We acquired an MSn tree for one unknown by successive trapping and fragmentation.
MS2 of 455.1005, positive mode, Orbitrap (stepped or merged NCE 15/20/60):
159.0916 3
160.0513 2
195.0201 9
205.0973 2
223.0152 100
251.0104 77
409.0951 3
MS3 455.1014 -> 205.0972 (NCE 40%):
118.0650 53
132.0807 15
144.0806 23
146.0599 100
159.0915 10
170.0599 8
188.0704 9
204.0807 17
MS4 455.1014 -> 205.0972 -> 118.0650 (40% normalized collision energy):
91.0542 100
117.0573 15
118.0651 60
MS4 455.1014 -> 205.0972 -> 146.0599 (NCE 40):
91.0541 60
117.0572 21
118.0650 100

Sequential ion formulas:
C23H20ClN2O6+ -(C12H7ClO4)-> C11H13N2O2+ -(C3H5NO2)-> C8H8N+
C23H20ClN2O6+ -(C12H7ClO4)-> C11H13N2O2+ -(C2H5NO)-> C9H8NO+
{"adduct": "[M+H]+", "formula": "C23H19ClN2O6", "smiles": "Cc1c(CC(=O)NC(Cc2c[nH]c3ccccc23)C(=O)O)c(=O)oc2cc(O)c(Cl)cc12"}
